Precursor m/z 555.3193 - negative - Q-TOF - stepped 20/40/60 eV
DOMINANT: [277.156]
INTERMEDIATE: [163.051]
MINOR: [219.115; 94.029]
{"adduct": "[2M-H]-", "formula": "C15H22N2O3", "rdbe": "6", "groups": "amide; methoxy; pyridine", "smiles": "Oc1cncc(C(=O)NC2CC(OC)C2(CC)CC)c1"}
